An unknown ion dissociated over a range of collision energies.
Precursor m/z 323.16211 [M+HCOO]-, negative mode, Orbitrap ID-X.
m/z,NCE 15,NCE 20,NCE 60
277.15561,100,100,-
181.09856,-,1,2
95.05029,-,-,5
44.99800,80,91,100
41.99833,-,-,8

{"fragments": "277.15561 C15H21N2O3-", "formula": "C15H22N2O3", "smiles": "Cc1coc(C)c1C(=O)NCC(=O)NC1CCCCC1"}
